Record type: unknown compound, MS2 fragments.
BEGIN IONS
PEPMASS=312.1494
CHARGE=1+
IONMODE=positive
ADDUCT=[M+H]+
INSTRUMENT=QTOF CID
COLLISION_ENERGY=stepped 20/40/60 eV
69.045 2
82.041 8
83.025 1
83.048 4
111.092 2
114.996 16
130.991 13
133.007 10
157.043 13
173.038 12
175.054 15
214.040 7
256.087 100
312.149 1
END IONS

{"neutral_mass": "311.1416", "precursor_ion": "C13H22N5O2S+", "fragments": "256.087 C9H14N5O2S+, 175.054 C6H11N2O2S+, 114.996 C3H3N2OS+", "neutral_losses": "C4H8 (butene) to 256.087", "formula": "C13H21N5O2S", "rdbe": "6", "groups": "aniline nitrogen, sulfonamide, pyrazole", "smiles": "c1nn(C(C)C)cc1S(=O)(=O)Nc1cnn(C(C)(C)C)c1"}
